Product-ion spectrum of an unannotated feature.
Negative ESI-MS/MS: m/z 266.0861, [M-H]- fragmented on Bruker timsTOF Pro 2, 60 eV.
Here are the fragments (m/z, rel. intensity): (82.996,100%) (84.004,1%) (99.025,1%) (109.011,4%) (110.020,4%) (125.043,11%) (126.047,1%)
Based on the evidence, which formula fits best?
C13H17NO3S
Structure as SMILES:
CC(C)c1ccsc1C(=O)N1CCC(C(=O)O)C1
